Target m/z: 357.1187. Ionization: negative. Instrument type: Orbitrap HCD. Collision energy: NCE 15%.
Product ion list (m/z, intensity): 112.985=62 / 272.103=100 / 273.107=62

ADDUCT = [M+Cl]-
NEUTRAL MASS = 322.1493
FORMULA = C17H20F2N2O2
RDBE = 8
SMILES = NC(=O)c1cccc2c1CCCN2C(=O)C1CCC(F)(F)CC1
